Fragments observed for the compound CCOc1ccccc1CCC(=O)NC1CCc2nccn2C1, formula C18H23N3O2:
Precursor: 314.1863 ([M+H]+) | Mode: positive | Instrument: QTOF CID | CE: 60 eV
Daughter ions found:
121.0767:100 119.0615:48 107.0511:54 106.0532:35 95.0611:83 91.0550:85 82.0529:63 81.0454:29
CCS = 171.8
